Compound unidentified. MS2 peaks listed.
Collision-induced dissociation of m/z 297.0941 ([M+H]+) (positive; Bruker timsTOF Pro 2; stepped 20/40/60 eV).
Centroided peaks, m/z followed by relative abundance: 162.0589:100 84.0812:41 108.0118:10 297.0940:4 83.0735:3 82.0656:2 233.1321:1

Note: [M+H]+ assumed; M = 297.0941 - 1.0073 = 296.0868 Da.
Within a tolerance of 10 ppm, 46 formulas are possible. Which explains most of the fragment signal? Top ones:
C8H14F2N6O2S +0.4 ppm, 100%
C10H20N2O4S2 +1.3 ppm, 100%
C9H18FN4O2PS -1.3 ppm, 100%
C16H10F2N4 -1.8 ppm, 99%
C13H11F3N4O -5.6 ppm, 99%
Fragment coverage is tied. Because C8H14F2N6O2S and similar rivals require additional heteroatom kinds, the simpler C10H20N2O4S2 is chosen (+1.3 ppm; RDBE 2).
Peak-by-peak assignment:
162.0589 C6H12NO2S+, loss of C4H9NO2S
108.0118 C2H6NO2S+, loss of C8H15NO2S
84.0812 C5H10N+, loss of C5H11NO4S2; tetrahydropyridinium (piperidine type)
83.0735 C5H9N+, loss of C5H12NO4S2
Candidate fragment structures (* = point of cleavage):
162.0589 *C1CCCN(S(C)(=O)=O)C1
84.0812 *C1CCCN(*)C1
83.0735 *C1CCCN(*)C1
Identified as CC1(S(=O)(=O)NC2CCCN(S(C)(=O)=O)C2)CC1 (molecular formula C10H20N2O4S2).
